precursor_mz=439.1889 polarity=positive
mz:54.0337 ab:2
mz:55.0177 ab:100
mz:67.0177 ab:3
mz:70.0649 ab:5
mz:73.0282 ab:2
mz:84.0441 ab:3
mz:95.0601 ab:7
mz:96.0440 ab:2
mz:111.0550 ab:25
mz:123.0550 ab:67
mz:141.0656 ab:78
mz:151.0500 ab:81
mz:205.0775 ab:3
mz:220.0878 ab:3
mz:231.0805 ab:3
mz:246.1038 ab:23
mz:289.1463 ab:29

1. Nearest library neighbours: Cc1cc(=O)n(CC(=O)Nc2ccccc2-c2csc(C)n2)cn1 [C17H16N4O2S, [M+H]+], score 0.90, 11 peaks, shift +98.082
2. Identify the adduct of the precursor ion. [M+H]+
3. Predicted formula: C22H23FN6O3
4. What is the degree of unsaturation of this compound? 14
5. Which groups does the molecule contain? amide; methoxy; benzene ring; piperazine; pyrimidine; aryl fluoride
6. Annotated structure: COc1ccc(-c2ncnc(N3CCN(C(=O)Cn4cnc(C)cc4=O)CC3)c2F)cc1
7. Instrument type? Orbitrap ID-X
8. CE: 60% (normalized)
